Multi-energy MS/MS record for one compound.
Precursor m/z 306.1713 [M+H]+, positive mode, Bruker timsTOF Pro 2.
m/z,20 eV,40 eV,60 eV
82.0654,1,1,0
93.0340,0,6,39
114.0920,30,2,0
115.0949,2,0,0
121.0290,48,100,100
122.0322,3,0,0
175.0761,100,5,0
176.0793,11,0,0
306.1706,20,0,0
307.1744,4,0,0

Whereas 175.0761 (C11H11O2+) is the most intense fragment under gentle conditions, 121.0290 (C7H5O2+) prevails under harsh ones.
Formula	C17H23NO4
Smiles	COC1CC(CO)N(C(=O)c2ccc(OCC3CC3)cc2)C1
